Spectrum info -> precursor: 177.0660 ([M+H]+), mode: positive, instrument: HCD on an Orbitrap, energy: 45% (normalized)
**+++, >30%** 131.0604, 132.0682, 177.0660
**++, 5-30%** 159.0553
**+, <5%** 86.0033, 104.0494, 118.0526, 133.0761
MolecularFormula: C9H8N2O2
Structure, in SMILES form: n1ccc2c(CC(=O)O)c[nH]c2c1
